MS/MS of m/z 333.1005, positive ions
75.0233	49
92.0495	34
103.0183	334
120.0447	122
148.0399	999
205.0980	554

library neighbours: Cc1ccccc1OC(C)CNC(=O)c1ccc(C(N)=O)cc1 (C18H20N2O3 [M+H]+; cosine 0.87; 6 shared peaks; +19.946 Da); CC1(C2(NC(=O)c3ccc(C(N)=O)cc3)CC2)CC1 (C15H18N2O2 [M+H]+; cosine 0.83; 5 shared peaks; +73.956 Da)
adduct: [M+H]+
neutral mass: 332.0928
formula: C17H17ClN2O3
fragments: 205.0980 C11H13N2O2+, 148.0399 C8H6NO2+, 120.0447 C7H6NO+, 103.0183 C7H3O+, 75.0233 C6H3+
smiles: CC(CNC(=O)c1ccc(C(N)=O)cc1)Oc1ccccc1Cl
name: N1-[2-(2-chlorophenoxy)propyl]benzene-1,4-dicarboxamide
instrument: Bruker timsTOF Pro 2
collision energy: 20/40/60 eV combined
ccs: 180.1
